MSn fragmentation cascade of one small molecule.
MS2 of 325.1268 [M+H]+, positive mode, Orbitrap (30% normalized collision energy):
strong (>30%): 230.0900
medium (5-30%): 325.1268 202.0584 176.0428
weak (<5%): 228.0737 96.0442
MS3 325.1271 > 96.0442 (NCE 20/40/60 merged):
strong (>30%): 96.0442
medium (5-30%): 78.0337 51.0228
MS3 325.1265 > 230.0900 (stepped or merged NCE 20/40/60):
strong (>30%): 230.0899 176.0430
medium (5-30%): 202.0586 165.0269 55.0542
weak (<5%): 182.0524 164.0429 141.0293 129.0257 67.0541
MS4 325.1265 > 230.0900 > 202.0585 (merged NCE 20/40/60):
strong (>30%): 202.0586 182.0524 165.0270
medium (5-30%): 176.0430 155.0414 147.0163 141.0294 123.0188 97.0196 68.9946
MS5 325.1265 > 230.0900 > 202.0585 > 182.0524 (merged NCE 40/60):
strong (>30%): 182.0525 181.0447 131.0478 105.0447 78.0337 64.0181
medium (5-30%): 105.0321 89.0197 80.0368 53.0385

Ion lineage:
C15H16F3N4O+ -(C10H10F3N3)-> C5H6NO+
C15H16F3N4O+ -(C5H5NO)-> C10H11F3N3+ -(C2H4)-> C8H7F3N3+ -(FH)-> C8H6F2N3+
Q: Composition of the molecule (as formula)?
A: C15H15F3N4O
Q: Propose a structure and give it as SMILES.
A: FC(F)(F)c1ccnc(N2CCC(COc3ccccn3)C2)n1
